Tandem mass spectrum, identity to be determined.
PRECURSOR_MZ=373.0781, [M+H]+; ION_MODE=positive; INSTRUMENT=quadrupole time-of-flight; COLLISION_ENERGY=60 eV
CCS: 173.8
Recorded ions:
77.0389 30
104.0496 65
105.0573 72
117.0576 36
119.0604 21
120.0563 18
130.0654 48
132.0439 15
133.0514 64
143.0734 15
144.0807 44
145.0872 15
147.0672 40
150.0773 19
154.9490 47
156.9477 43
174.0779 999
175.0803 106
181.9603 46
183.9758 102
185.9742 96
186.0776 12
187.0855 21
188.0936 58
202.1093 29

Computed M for [M+H]+: 373.0781 - 1.0073 = 372.0708
Elemental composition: C16H17BrN6, +2.7 ppm, RDBE 11.
Product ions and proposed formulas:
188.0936 C9H10N5+, loss of C7H8BrN
183.9758 C7H7BrN+, loss of C9H11N5
181.9603 C7H5BrN+, loss of C9H13N5
174.0779 C8H8N5+, loss of C8H10BrN
154.9490 C6H4Br+, loss of C10H14N6
133.0514 C6H5N4+, loss of C10H13BrN2
130.0654 C9H8N+, loss of C7H10BrN5
105.0573 C7H7N+, loss of C9H11BrN5
104.0496 C7H6N+, loss of C9H12BrN5
Putative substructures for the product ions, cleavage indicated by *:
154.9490 *c1ccccc1Br
133.0514 *c1ncnc2c1cnn2C
Structure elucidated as Cn1ncc2c(NC3CCN(c4ccccc4Br)C3)ncnc21; its formula is C16H17BrN6.
